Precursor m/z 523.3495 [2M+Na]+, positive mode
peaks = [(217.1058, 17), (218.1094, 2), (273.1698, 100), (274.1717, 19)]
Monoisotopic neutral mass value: 250.1794. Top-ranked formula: C13H22N4O. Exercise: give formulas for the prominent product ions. 273.1698 C13H22N4NaO+; 217.1058 C9H14N4NaO+. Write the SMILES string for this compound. Cc1cc(C(=O)N2CCC(N)C2)nn1C(C)(C)C. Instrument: Bruker timsTOF Pro 2. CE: 60 eV. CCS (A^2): 236.5.
